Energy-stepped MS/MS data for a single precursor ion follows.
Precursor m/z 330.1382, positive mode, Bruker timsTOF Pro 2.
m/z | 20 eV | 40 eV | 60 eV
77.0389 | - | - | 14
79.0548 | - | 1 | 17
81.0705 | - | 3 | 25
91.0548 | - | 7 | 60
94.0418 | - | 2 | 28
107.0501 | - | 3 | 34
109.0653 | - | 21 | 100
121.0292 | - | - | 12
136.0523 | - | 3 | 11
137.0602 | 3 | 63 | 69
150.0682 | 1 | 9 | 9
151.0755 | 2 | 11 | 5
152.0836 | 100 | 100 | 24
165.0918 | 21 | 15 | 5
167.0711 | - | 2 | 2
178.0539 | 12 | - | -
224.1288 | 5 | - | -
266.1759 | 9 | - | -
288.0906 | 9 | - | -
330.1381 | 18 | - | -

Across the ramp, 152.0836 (C9H12O2+) is the base peak at the low end and 109.0653 (C7H9O+) at the high end.
Question: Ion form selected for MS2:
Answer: [M+H]+
Question: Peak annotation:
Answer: 178.0539 C6H12NO3S+, 152.0836 C9H12O2+, 151.0755 C9H11O2+, 137.0602 C8H9O2+, 136.0523 C8H8O2+, 109.0653 C7H9O+, 107.0501 C7H7O+, 91.0548 C7H7+
Question: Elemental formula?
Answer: C15H23NO5S
Question: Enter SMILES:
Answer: COc1cc(C)c(S(=O)(=O)CC(=O)N(C)C(C)C)cc1OC
